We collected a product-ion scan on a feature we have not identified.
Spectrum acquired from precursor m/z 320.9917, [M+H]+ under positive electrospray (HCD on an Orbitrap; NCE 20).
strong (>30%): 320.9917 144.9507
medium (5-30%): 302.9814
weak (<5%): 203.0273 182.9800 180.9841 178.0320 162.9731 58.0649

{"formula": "C14H9ClN2OS2", "smiles": "c1cc(Cl)sc1C(=O)Nc1nc(-c2ccccc2)cs1"}
